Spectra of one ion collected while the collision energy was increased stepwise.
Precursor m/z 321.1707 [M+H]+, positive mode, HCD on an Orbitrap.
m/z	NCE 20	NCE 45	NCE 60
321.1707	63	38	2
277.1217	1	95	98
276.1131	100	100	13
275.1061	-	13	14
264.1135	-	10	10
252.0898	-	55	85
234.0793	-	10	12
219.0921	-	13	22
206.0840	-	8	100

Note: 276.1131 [C17H14N3O+] is the top peak at low CE, replaced by 206.0840 [C14H10N2+] once the energy is high.
What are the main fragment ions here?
277.1217 C17H15N3O+; 276.1131 C17H14N3O+; 275.1061 C17H13N3O+; 264.1135 C16H14N3O+; 234.0793 C15H10N2O+; 219.0921 C15H11N2+; 206.0840 C14H10N2+
Identify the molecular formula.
C19H20N4O
Annotation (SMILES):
CN(C)Cc1ccc(-c2nc3cccc4c3n2CCNC4=O)cc1
